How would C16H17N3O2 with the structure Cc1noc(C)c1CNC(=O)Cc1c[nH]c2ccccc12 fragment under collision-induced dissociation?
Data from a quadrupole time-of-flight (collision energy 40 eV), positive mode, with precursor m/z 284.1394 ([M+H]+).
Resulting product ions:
small peaks (up to 5%): 115.054
mid-size peaks (5 to 30%): 68.050,98.061,159.091,82.065
big peaks (over 30%): 130.066
